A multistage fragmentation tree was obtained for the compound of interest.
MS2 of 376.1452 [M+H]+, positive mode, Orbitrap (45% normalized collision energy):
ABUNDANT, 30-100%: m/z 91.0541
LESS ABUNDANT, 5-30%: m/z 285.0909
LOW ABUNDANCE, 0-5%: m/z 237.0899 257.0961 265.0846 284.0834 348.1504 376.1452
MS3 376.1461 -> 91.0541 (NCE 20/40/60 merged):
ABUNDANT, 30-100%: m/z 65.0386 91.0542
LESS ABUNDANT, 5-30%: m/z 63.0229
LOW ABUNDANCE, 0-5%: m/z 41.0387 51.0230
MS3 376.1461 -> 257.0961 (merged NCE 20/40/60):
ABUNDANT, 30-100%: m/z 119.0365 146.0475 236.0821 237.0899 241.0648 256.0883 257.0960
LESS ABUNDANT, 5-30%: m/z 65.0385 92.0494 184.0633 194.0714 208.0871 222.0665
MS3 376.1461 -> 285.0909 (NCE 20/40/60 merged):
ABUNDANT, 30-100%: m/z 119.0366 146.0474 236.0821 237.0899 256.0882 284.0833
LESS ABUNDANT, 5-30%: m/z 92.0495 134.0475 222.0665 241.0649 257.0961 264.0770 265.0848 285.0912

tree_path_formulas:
C22H19FN3O2+ -(C15H12FN3O2)-> C7H7+
1. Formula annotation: C22H18FN3O2
2. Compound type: Benzodiazines
3. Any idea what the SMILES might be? Cc1cc(F)c(Nc2ncnc3cc(OCc4ccccc4)ccc23)cc1O
